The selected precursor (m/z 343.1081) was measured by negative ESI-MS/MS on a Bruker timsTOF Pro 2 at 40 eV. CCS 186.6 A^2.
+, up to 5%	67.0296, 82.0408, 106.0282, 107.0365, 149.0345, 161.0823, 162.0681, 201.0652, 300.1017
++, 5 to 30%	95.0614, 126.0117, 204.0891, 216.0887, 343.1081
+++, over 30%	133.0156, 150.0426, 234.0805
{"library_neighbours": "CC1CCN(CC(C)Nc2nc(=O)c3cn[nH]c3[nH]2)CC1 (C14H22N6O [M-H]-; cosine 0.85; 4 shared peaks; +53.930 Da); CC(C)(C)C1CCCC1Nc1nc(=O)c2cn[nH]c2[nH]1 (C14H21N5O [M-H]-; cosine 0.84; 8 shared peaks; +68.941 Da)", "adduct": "[M-H]-", "candidate_formulas": "C16H17ClN6O (+0.4 ppm), C15H22Cl2N4O (-4.9 ppm), C11H25N2O6PS (-5.0 ppm), C9H22ClN6O4P (+7.3 ppm); 82 CHNOPSFCl formulas within 10 ppm", "formula": "C16H17ClN6O", "fragments": "216.0887 C10H10N5O-; 204.0891 C9H10N5O-; 150.0426 C5H4N5O-; 133.0156 C5HN4O-; 126.0117 C6H5ClN-", "rdbe": "11", "smiles": "c1cc(N2CCC(Nc3nc(=O)c4cn[nH]c4[nH]3)CC2)ccc1Cl", "name": "6-{[1-(4-chlorophenyl)piperidin-4-yl]amino}-1H,4H,7H-pyrazolo[3,4-d]pyrimidin-4-one"}
